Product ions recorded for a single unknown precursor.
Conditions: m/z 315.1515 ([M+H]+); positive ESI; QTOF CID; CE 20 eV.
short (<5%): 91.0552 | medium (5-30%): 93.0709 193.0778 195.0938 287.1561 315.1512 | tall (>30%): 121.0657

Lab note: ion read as [M+H]+, so M = 315.1515 - 1.0073 = 314.1442 Da.
Taking C18H19FN2O2 from the 40 candidates at 10 ppm (+3.7 ppm error, RDBE 10).
Reading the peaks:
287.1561 C17H20FN2O+, loss of carbon monoxide (CO)
195.0938 C10H12FN2O+, loss of C8H8O
193.0778 C10H10FN2O+, loss of C8H10O
Fragment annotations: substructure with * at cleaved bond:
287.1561 *NCCN(Cc1ccc(CO)cc1)C(*)c1ccccc1F
195.0938 *N1CCNC(=O)C1c1ccccc1F
193.0778 *N1CCNC(=O)C1c1ccccc1F
The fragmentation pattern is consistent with O=C1NCCN(Cc2ccc(CO)cc2)C1c1ccccc1F, formula C18H19FN2O2.
